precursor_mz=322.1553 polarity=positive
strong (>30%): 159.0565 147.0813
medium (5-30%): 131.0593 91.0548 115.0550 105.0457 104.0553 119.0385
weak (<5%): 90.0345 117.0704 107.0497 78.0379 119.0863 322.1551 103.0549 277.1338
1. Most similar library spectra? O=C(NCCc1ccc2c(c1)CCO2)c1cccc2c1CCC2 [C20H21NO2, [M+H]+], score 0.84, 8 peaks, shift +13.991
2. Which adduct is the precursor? [M+H]+
3. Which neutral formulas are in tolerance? C19H19N3O2 (+0.9 ppm), C14H19F4N3O (+5.0 ppm), C11H23F4N3OS (-5.5 ppm), C12H16FN9O (+5.7 ppm), C12H24N3O5P (+8.3 ppm); 35 CHNOPSFCl formulas within 10 ppm
4. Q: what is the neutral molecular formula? C19H19N3O2
5. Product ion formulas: 159.0565 C9H7N2O+, 147.0813 C10H11O+, 131.0593 C8H7N2+, 117.0704 C9H9+, 115.0550 C9H7+, 107.0497 C7H7O+, 91.0548 C7H7+
6. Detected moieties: amide, methoxy, benzene ring, pyridine, imidazole
7. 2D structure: COc1ccc(C2(NC(=O)c3nc(C)n4ccccc34)CC2)cc1
8. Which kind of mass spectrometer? Bruker timsTOF Pro 2
9. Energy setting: stepped 20/40/60 eV
10. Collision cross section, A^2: 180.0
